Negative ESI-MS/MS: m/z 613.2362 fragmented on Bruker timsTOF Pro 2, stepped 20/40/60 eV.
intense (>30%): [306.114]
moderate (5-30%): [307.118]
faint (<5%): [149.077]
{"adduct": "[2M-H]-", "formula": "C16H18FNO4", "fragments": "306.114 C16H17FNO4-", "smiles": "C1CCC1(C(=O)N1CCOC(C(=O)O)C1)c1cccc(F)c1"}
